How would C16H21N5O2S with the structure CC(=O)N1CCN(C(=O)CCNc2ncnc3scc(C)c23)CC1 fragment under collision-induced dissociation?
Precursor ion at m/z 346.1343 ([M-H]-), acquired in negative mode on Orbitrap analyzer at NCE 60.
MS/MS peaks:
+++ 30-100%: 164.028 [C7H6N3S-] | ++ 5-30%: 58.029 [C2H4NO-]	66.009	127.087 [C6H11N2O-]	130.041	137.017 [C6H5N2S-]	149.005 [C6H3N3S-] | + 0-5%: 41.003 [C2HO-]	41.998 [CNO-]	131.049
